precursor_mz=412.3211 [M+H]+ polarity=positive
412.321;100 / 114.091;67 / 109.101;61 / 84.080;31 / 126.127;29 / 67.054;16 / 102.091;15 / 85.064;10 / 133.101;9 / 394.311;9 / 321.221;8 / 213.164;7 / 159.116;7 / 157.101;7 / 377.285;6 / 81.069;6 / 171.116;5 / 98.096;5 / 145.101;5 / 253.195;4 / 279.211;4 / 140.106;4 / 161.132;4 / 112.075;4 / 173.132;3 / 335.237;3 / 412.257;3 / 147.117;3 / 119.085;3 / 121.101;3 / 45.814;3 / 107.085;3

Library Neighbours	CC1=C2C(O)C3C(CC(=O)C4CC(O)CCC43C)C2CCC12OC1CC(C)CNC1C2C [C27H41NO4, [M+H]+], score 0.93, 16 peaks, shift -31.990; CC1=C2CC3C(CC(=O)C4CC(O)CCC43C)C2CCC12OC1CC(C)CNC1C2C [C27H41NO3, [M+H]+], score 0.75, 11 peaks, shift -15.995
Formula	C27H41NO2
Name	Cyclopamine
Smiles	CC1=C2CC3C(CC=C4CC(O)CCC43C)C2CCC12OC1CC(C)CNC1C2C
Reported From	Veratrum dahuricum, Veratrum californicum, Veratrum grandiflorum
Instrument	Orbitrap ID-X
Collision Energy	45% (normalized)
